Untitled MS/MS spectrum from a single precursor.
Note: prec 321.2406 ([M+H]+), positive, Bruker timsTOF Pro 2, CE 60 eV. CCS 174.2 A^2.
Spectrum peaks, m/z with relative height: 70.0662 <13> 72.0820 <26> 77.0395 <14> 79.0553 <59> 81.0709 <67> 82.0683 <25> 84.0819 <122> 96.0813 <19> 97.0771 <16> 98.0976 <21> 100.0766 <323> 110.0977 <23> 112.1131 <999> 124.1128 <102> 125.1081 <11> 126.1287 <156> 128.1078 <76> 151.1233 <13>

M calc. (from [M+H]+): 321.2406 - 1.0073 = 320.2333 Da
Neutral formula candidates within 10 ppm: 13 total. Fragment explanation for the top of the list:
C13H29FN6O2 -0.9 ppm, 95%
C14H33N4O2P -2.5 ppm, 95%
C16H28N6O +2.7 ppm, 99%
C13H32N6OS -7.8 ppm, 95%
Most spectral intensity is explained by C16H28N6O; it sits at +2.7 ppm with RDBE 6.
Main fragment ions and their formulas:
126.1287 C8H16N+, loss of C8H13N5O
124.1128 C8H14N+, loss of C8H15N5O
112.1131 C7H14N+, loss of C9H15N5O
100.0766 C5H10NO+, loss of C11H19N5; methylene-morpholinium
84.0819 C5H10N+, loss of C11H19N5O; tetrahydropyridinium (piperidine type)
Fragment-to-structure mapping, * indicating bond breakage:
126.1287 *CC1CCCCN1C(*)C
124.1128 *CC1CCCCN1C(*)C
112.1131 *C(C)N1CCCCC1*
100.0766 *CN1CCOCC1
This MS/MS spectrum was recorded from CC(c1nnnn1C1CC1)N1CCCCC1CN1CCOCC1, which has the formula C16H28N6O.
